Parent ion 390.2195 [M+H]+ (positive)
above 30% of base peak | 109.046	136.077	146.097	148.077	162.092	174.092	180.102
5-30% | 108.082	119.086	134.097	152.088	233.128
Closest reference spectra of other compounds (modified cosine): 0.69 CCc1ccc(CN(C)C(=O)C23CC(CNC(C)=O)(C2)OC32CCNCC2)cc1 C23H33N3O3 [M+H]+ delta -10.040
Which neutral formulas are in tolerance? C21H28FN3O3 (+1.9 ppm), C19H28ClN7 (+7.1 ppm), C15H33ClFN3O5 (+7.6 ppm); 62 CHNOPSFCl formulas within 10 ppm
MolecularFormula: C21H28FN3O3
What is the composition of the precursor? C21H29FN3O3+
Any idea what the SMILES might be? CC(=O)NCC12CC(C(=O)N(C)Cc3cccc(F)c3)(C1)C1(CCNCC1)O2
MS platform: Bruker timsTOF Pro 2
Energy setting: 40 eV
CCS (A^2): 193.0
